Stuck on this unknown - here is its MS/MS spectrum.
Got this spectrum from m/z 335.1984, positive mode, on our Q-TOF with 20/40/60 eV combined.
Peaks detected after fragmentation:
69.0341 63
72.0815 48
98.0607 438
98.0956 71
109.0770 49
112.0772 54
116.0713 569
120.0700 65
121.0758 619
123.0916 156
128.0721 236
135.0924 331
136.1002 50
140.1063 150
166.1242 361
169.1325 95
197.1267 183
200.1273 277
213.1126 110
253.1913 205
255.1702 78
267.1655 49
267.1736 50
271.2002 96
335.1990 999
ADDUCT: [M+H]+
FRAGMENTS: 213.1126 C12H13N4+, 136.1002 C8H12N2+, 135.0924 C8H11N2+, 123.0916 C7H11N2+, 121.0758 C7H9N2+, 120.0700 C7H8N2+, 109.0770 C6H9N2+, 72.0815 C4H10N+
FORMULA: C19H22N6
RDBE: 12
SMILES: Cc1nc(Nc2ccccc2)cc(N2CCC(c3nccn3C)C2)n1
